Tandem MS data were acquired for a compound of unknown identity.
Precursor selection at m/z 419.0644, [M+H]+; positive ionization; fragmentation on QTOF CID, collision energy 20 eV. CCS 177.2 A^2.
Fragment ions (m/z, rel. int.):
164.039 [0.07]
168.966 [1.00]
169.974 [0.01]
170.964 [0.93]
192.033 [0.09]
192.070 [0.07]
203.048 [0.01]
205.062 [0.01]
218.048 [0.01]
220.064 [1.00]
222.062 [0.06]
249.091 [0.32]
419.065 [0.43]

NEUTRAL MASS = 418.0562
FRAGMENTS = 249.091 C9H17N2O4S+; 220.064 C8H14NO4S+; 192.070 C7H14NO3S+; 192.033 C6H10NO4S+; 168.966 C7H6Br+; 164.039 C5H10NO3S+
FORMULA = C16H23BrN2O4S
GROUPS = ester; sulfonamide; benzene ring; piperidine; aryl bromide
SMILES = CCOC(=O)C1CCCN(S(=O)(=O)N(C)Cc2ccccc2Br)C1
